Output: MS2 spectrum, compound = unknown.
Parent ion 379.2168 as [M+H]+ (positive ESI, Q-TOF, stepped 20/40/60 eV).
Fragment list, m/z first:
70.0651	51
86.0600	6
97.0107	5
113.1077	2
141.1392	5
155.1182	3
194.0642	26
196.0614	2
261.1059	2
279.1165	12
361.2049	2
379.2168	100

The [M+H]+ assignment implies a neutral mass of 379.2168 - 1.0073 = 378.2095 Da.
Formula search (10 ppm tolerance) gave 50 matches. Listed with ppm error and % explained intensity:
C19H30N4O2S +1.5 ppm, 99%
C11H26N10O5 +2.0 ppm, 94%
C14H31ClN8S +3.8 ppm, 90%
C11H26N10O5 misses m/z 97.0107; C19H30N4O2S gets it as C5H5S+.
Scoring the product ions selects C19H30N4O2S (mass error +1.5 ppm, RDBE 7).
Fragment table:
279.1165 C14H19N2O2S+, loss of C5H12N2
194.0642 C10H12NOS+, loss of C9H19N3O
97.0107 C5H5S+, loss of C14H26N4O2
86.0600 C4H8NO+, loss of C15H23N3OS
70.0651 C4H8N+, loss of C15H23N3O2S; pyrrolinium (proline/pyrrolidine immonium)
Matched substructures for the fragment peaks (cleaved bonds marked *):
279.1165 *CCCNC(=O)C1CCCN1C(=O)Cc1cccs1
194.0642 *C1CCCN1C(=O)Cc1cccs1
97.0107 *Cc1cccs1
86.0600 *CCCNC(*)=O
Pretty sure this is C(=O)(NCCCN1CCN(C)CC1)C1CCCN1C(=O)Cc1cccs1 - formula checks out as C19H30N4O2S.
Be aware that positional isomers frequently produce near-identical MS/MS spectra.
